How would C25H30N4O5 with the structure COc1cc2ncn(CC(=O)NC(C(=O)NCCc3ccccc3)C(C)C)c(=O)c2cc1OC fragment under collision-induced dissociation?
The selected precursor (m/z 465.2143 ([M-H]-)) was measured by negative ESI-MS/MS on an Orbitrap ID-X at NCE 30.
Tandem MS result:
INTENSE, > 30 %: 141.066 [C6H9N2O2-]	245.128 [C14H17N2O2-]
MODERATE, 5–30 %: 202.073	204.052 [C10H8N2O3-]	205.060 [C10H9N2O3-]	219.076 [C11H11N2O3-]
